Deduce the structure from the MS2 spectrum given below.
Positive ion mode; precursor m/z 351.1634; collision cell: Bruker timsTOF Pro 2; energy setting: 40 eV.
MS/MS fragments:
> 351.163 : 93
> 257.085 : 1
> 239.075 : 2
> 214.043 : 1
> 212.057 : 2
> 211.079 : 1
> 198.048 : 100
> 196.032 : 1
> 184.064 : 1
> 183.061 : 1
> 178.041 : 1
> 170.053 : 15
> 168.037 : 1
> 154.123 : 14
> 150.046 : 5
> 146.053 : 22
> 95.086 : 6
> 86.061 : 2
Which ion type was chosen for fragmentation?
[M+H]+
Elemental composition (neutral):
C17H20F2N4O2
Give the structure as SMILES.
O=C(c1ccc2nnc(C(F)F)n2c1)N1CCOCC2(CCCC2)C1
